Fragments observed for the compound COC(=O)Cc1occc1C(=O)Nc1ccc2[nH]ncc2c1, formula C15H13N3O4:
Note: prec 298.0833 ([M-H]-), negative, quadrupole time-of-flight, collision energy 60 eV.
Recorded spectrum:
s (>30%) at m/z 79.0193 [C5H3O-], 105.0223 [C6H3NO-], 107.0136 [C6H3O2-], 158.0360 [C8H4N3O-].
m (5-30%) at m/z 78.0118, 95.0137 [C5H3O2-], 102.0349 [C7H4N-], 115.0293 [C7H3N2-], 124.0154, 130.0397 [C7H4N3-], 142.0407 [C8H4N3-], 181.0595.
